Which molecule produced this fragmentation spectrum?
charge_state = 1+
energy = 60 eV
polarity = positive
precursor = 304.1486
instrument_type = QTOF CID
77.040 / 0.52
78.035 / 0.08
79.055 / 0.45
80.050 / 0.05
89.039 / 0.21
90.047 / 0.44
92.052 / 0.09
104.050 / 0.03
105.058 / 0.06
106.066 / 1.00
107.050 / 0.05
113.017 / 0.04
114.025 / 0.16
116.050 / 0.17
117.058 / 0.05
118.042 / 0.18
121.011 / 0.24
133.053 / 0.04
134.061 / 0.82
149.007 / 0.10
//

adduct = [M+H]+
formula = C16H21N3OS
smiles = Cn1ccnc1SCc1cccc(C(=O)NC(C)(C)C)c1
name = N-tert-butyl-3-{[(1-methyl-1H-imidazol-2-yl)sulfanyl]methyl}benzamide
